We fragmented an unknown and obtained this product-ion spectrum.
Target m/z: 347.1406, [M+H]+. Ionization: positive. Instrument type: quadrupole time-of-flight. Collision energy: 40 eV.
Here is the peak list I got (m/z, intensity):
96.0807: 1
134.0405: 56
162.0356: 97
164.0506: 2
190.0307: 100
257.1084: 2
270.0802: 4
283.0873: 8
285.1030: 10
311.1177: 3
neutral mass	346.1329
precursor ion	C18H20FN2O4+
fragments	285.1030 C16H14FN2O2+, 283.0873 C16H12FN2O2+, 190.0307 C10H5FNO2+, 162.0356 C9H5FNO+, 134.0405 C8H5FN+
formula	C18H19FN2O4
rdbe	10
groups	carboxylic acid; amide; benzene ring; pyridine; piperidine; aryl fluoride
smiles	c1cc(F)cc2[nH]c(=O)cc(C(=O)N3CCCC(CCC(=O)O)C3)c12
